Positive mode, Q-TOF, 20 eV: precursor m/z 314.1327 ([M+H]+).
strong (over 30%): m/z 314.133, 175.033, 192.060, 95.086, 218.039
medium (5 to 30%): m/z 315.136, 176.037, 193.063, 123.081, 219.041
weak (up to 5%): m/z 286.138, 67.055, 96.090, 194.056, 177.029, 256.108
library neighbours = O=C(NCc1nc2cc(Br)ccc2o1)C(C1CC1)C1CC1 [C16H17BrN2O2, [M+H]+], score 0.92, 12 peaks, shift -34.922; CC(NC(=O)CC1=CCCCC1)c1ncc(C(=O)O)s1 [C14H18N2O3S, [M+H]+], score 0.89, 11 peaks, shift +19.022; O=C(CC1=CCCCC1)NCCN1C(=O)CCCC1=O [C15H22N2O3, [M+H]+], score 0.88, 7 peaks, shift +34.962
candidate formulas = C9H21ClFN7S (+0.8 ppm), C17H19N3OS (+1.7 ppm), C14H20FN3O2S (-1.9 ppm), C12H14F3N7 (-2.7 ppm), C18H20NO2P (+7.2 ppm); 36 CHNOPSFCl formulas within 10 ppm
formula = C17H19N3OS
fragments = 218.039 C10H8N3OS+, 192.060 C9H10N3S+, 175.033 C9H7N2S+, 123.081 C8H11O+, 95.086 C7H11+
smiles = O=C(NCc1nc(-c2ccccn2)cs1)C(C1CC1)C1CC1
